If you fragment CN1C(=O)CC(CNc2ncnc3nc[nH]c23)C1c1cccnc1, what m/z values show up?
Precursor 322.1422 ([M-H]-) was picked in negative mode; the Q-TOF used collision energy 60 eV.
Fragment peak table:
low abundance (below 5%): m/z 172.064 [C8H6N5-]
less abundant (5-30%): m/z 92.027 106.028 [C6H4NO-] 119.036 [C5H3N4-] 144.030 158.048 [C7H4N5-]
abundant (above 30% of base peak): m/z 107.037 117.021 [C5HN4-] 132.032 [C5H2N5-] 133.039 [C7H5N2O-] 146.047 [C6H4N5-]
Collision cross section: 174.5
